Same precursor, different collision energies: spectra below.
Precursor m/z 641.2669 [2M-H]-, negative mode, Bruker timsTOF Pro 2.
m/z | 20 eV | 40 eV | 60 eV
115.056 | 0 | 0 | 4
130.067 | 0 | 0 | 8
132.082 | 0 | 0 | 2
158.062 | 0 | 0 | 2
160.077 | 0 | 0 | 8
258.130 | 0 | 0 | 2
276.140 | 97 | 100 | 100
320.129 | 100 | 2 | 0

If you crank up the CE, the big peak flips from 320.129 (C20H18NO3-) to 276.140 (C19H18NO-).
FRAGMENTS	320.129 C20H18NO3-; 276.140 C19H18NO-
FORMULA	C20H19NO3
NAME	2-(2,3-dihydro-1H-indene-2-carbonyl)-1,2,3,4-tetrahydroisoquinoline-4-carboxylic acid
SMILES	O=C(O)C1CN(C(=O)C2Cc3ccccc3C2)Cc2ccccc21
